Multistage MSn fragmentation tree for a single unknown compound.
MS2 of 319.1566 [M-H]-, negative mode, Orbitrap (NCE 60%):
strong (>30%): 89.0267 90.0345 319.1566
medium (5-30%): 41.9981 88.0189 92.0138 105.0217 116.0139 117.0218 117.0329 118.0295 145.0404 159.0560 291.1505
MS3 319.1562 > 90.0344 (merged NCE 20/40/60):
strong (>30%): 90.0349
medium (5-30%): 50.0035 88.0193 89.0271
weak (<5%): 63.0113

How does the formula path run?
C19H19N4O- -(C13H15N3O)-> C6H4N-
1. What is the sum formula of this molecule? C19H20N4O
2. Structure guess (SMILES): C1CN(C(=O)c2ccc3n[nH]nc3c2)CCC1c1ccccc1C
